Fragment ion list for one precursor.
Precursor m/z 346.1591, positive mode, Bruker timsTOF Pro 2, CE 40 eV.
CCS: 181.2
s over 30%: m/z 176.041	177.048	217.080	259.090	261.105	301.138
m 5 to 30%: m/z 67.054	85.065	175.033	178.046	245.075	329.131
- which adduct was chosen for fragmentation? [M+H]+
- What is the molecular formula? C18H23N3O2S
- Compound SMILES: CCC(Sc1ncc(-c2ccccc2)n1CC1CCCO1)C(N)=O
